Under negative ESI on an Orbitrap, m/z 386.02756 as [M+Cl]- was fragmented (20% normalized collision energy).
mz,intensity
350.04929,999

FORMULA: C15H18BrN3O2
FRAGMENTS: 350.04929 C15H17BrN3O2-
RDBE: 8
SMILES: c1(CCC)cc(C(=O)NCC(O)c2cccc(Br)c2)n[nH]1
